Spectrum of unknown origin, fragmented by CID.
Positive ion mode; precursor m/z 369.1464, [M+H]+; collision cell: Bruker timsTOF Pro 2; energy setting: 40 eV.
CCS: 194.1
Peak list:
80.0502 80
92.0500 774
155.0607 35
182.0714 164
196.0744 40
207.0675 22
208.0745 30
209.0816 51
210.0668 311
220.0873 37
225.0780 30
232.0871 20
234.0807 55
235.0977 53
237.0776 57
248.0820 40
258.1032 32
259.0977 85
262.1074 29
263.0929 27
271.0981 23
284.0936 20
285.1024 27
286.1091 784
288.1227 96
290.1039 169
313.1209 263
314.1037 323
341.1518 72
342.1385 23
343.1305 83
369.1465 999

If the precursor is [M+H]+, then M = 369.1464 - 1.0073 = 368.1391 Da.
Mass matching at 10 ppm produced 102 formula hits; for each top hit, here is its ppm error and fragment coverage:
C11H25N6O4PS -1.2 ppm, 93%
C21H16N6O +1.5 ppm, 96%
C13H20N8O3S +3.3 ppm, 89%
The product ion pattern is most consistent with C21H16N6O (mass error +1.5 ppm, RDBE 17).
Product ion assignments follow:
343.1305 C19H15N6O+, loss of acetylene (C2H2)
314.1037 C18H12N5O+, loss of C3H5N
313.1209 C18H13N6+, loss of C3H4O
290.1039 C16H12N5O+, loss of C5H5N
288.1227 C17H14N5+, loss of C4H3NO
286.1091 C17H12N5+, loss of C4H5NO
92.0500 C6H6N+, loss of C15H11N5O
Bond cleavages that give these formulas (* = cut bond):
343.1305 *CNC(=O)c1cc(-c2cccnc2)nc2c1cnn2Cc1cccnc1
314.1037 *C(=O)c1cc(-c2cccnc2)nc2c1cnn2Cc1cccnc1
288.1227 *c1cc(-c2cccnc2)nc2c1cnn2Cc1cccnc1
286.1091 *c1cc(-c2cccnc2)nc2c1cnn2Cc1cccnc1
Note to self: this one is C#CCNC(=O)c1cc(-c2cccnc2)nc2c1cnn2Cc1cccnc1, C21H16N6O.
